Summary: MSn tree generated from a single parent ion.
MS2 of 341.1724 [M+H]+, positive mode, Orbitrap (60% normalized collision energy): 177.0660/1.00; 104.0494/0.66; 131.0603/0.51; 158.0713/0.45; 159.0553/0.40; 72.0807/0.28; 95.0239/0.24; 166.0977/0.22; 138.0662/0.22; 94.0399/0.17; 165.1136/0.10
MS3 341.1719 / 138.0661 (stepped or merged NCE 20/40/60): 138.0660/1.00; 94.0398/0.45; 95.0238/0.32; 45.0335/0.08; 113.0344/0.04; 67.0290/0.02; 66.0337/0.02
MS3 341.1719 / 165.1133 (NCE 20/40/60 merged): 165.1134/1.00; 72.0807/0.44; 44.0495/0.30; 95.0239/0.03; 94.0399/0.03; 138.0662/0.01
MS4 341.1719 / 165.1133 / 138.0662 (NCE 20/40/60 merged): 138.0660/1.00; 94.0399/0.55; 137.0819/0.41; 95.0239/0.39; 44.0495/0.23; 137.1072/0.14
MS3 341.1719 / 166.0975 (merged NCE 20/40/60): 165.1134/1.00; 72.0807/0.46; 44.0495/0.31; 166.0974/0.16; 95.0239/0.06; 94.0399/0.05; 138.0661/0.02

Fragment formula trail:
C17H21N6O2+, minus C11H13N3O gives C6H8N3O+
C17H21N6O2+, minus C9H8N2O2 gives C8H13N4+
C17H21N6O2+, minus C9H9N3O gives C8H12N3O+
{"formula": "C17H20N6O2", "smiles": "c1n[nH]c2c(C(=O)N(CC)CCNC(=O)c3ccn[nH]3)cc(C)cc12"}
